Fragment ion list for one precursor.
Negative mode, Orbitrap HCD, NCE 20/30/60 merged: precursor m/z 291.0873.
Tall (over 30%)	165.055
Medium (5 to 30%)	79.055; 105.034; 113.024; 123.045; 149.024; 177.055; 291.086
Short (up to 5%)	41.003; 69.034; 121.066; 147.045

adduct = [M-H]-
fragments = 165.055 C9H9O3-, 123.045 C7H7O2-, 113.024 C5H5O3-
formula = C15H16O6
class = Organooxygen compounds / Carbonyl compounds
np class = Polyketides / Phloroglucinols / Dimeric phloroglucinols
smiles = CC(=O)c1cc(C)c(O)c(CC2=C(O)C(C)OC2=O)c1O
name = Peniphenone D
reported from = Penicillium dipodomyicola
